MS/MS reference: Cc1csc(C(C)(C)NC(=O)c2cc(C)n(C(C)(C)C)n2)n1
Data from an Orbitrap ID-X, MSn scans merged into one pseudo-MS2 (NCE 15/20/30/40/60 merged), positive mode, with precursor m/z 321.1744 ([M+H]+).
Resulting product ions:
#Product m/z	height
140.053	100
44.979	27
73.010	21
126.066	13
109.039	10
182.129	7
68.049	5
